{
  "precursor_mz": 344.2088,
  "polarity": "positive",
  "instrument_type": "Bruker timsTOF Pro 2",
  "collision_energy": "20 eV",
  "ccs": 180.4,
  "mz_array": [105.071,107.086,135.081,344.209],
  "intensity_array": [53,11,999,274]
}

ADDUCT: [M+H]+
NEUTRAL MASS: 343.2008
CANDIDATE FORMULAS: C9H27FN9O2P (+1.7 ppm), C18H25N5O2 (+2.0 ppm), C14H30FNO7 (+2.6 ppm), C16H24F3N5 (+9.2 ppm); 29 CHNOPSFCl formulas within 10 ppm
FORMULA: C18H25N5O2
FRAGMENTS: 135.081 C9H11O+, 105.071 C8H9+
GROUPS: amide; methoxy; tertiary amine; benzene ring; piperazine
SMILES: Cc1ccc(OC)c(CN2CCN(C(=O)CCn3cncn3)CC2)c1
